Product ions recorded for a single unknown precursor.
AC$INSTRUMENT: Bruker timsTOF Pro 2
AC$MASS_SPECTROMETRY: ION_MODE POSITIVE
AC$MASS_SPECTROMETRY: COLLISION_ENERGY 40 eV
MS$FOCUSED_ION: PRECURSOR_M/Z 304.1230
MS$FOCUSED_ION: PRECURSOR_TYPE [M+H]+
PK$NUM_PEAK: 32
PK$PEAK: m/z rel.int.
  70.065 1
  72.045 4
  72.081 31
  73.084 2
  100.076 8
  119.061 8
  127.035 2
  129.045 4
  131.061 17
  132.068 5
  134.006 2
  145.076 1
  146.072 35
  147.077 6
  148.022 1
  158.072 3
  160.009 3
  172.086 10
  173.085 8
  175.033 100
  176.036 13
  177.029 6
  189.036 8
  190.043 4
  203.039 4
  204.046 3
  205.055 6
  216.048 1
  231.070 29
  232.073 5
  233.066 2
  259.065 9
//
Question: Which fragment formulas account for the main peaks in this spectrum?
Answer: 259.065 C12H11N4OS+; 231.070 C11H11N4S+; 205.055 C9H9N4S+; 203.039 C9H7N4S+; 100.076 C5H10NO+; 72.081 C4H10N+; 72.045 C3H6NO+
Question: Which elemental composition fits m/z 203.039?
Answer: C9H7N4S+
Question: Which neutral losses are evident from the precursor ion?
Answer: C2H7N (dimethylamine or ethylamine) to 259.065
Question: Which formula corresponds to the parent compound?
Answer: C14H17N5OS
Question: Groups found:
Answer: amide; thioether; benzene ring; imidazole
Question: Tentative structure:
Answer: CC(Sc1nnc2n(C)c3ccccc3n12)C(=O)N(C)C
